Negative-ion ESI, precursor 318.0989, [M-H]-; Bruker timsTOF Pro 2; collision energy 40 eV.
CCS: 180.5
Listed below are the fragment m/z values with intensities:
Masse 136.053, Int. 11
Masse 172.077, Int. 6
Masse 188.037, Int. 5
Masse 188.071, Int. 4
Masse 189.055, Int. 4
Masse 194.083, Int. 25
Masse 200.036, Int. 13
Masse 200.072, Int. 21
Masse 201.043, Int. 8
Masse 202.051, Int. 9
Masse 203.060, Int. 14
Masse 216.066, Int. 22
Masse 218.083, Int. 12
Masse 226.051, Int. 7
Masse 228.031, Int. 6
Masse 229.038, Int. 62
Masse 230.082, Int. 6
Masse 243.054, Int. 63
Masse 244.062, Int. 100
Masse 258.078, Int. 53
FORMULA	C16H17NO6
SMILES	COc1cc(C(=O)NCc2ccc(C(=O)O)o2)cc(OC)c1C
NAME	5-{[(3,5-dimethoxy-4-methylphenyl)formamido]methyl}furan-2-carboxylic acid
